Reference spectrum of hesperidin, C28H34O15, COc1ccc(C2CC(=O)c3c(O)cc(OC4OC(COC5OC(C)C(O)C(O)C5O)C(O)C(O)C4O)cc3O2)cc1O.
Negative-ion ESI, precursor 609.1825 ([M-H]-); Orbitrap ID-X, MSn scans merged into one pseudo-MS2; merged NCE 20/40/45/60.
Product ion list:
	57.0345 ... 716
	125.0244 ... 768
	136.0166 ... 692
	151.0037 ... 810
	164.0115 ... 999
	199.0397 ... 772
	242.0576 ... 779
	301.0703 ... 677
